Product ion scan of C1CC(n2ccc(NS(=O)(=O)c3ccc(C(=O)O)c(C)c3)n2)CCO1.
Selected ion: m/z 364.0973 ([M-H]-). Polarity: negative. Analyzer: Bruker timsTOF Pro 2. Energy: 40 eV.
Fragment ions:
mz_array: [90.047,91.054,106.066,107.049,154.009,155.018,166.099,170.028,236.050]
intensity_array: [4,5,2,3,16,100,2,16,4]
ion: ["C7H6-","C7H7-","C7H8N-","C7H7O-","C5H4N3OS-","C7H7O2S-","C8H12N3O-","C7H8NO2S-","C10H10N3O2S-"]
